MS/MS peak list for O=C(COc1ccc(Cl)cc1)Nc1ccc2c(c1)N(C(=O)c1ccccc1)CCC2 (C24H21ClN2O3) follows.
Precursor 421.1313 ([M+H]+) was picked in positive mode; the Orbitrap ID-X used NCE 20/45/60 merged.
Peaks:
m/z,Abund,Ion
77.0382,6,C6H5+
95.0487,15,C6H7O+
105.0331,100,C7H5O+
113.0149,2,C6H6Cl+
134.0597,9,C8H8NO+
141.0099,4,C7H6ClO+
159.0549,3,
172.0757,2,C11H10NO+
173.0834,6,
187.0864,2,C11H11N2O+
188.0941,3,C11H12N2O+
237.1021,10,C15H13N2O+
265.1334,11,C17H17N2O+
293.1286,4,C18H17N2O2+
315.0533,5,C16H12ClN2O3+
421.1311,89,C24H22ClN2O3+
